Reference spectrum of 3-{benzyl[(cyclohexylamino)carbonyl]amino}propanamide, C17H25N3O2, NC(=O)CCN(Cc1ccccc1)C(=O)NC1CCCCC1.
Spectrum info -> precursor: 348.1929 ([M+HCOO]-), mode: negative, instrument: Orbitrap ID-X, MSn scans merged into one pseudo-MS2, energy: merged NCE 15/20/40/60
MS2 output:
m/z 44.9977 | 100; 104.0507 | 4 C7H6N-; 132.0456 | 3 C8H6NO-; 231.1503 | 33 C14H19N2O-; 302.1882 | 6 C17H24N3O2-
